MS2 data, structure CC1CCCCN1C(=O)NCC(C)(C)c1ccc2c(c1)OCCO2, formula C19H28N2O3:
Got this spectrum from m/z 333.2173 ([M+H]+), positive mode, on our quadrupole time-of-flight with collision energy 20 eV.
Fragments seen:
333.218|100 C19H29N2O3+, 126.092|82 C7H12NO+, 100.112|22 C6H14N+, 143.118|12 C7H15N2O+, 191.107|7 C12H15O2+, 197.166|3 C11H21N2O+, 98.096|2 C6H12N+
Ion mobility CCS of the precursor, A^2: 179.7
